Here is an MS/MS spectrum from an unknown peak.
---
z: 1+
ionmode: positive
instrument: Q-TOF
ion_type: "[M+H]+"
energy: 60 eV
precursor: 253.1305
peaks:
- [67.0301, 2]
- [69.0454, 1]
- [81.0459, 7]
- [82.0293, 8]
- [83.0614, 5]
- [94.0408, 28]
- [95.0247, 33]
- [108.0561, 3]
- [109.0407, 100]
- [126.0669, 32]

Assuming [M+H]+, what neutral mass results? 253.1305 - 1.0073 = 252.1232 Da.
11 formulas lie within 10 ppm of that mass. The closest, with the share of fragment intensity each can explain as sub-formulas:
C8H17FN4O4 -0.6 ppm, 95%
C9H21N2O4P -2.7 ppm, 81%
C10H21ClN2O3 -3.4 ppm, 60%
C11H16N4O3 +3.9 ppm, 100%
Note: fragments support C11H16N4O3 best. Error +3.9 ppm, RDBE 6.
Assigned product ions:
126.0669 C5H8N3O+, loss of C6H9NO2
109.0407 C5H5N2O+, loss of C6H12N2O2
95.0247 C4H3N2O+, loss of C7H14N2O2
94.0408 C4H4N3+, loss of C7H13NO3
82.0293 C4H4NO+, loss of C7H13N3O2
What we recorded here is 3-[1-(hydroxymethyl)cyclobutyl]-1-(2-methoxypyrimidin-4-yl)urea, with formula C11H16N4O3 and SMILES COc1nccc(NC(=O)NC2(CO)CCC2)n1.
